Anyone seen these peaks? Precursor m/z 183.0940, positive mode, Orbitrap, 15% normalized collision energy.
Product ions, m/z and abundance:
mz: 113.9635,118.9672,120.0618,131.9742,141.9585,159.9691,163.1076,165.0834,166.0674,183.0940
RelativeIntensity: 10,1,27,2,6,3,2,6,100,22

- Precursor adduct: [M+H]+
- Which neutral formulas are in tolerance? C6H12F2N2O2 (+0.2 ppm), C7H16FO2P (-2.6 ppm), C11H15Cl (+2.7 ppm), C8H16ClFO (-3.6 ppm)
- Composition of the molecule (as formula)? C6H12F2N2O2
- Assign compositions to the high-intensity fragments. 166.0674 C6H10F2NO2+; 165.0834 C6H11F2N2O+; 120.0618 C5H8F2N+
- Classification: Amino acids, peptides, and analogues
- Title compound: Eflornithine
- Structure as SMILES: NCCCC(N)(C(=O)O)C(F)F
